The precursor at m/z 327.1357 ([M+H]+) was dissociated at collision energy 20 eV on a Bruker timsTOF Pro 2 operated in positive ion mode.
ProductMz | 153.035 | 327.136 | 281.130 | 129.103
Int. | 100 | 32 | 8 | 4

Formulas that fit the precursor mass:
C15H19FN2O5 (+1.9 ppm), C14H24ClFO5 (-3.7 ppm), C16H20F2N2OS (+6.1 ppm), C23H18O2 (-6.9 ppm); 53 CHNOPSFCl formulas within 10 ppm
Which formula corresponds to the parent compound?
C15H19FN2O5
Fragment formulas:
281.130 C14H18FN2O3+; 153.035 C8H6FO2+; 129.103 C6H13N2O+
Common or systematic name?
2-{[(4R)-1-(2-fluoro-4-methoxybenzoyl)-4-hydroxypyrrolidin-3-yl](methyl)amino}acetic acid
Canonical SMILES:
COc1ccc(C(=O)N2CC(O)C(N(C)CC(=O)O)C2)c(F)c1
